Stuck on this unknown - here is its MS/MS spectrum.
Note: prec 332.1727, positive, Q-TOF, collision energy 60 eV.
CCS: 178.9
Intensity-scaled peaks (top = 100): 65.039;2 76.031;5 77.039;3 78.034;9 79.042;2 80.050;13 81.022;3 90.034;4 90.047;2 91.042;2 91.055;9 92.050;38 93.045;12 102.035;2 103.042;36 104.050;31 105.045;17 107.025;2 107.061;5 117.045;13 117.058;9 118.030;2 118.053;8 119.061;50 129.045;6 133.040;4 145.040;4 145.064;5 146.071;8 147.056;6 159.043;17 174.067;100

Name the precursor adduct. [M+H]+. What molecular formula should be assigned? C16H21N5O3. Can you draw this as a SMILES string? CN(C)C(=O)OC1CCN(C(=O)c2cnn(C)c2-n2cccc2)C1. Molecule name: 1-[1-methyl-5-(1H-pyrrol-1-yl)-1H-pyrazole-4-carbonyl]pyrrolidin-3-yl N,N-dimethylcarbamate.
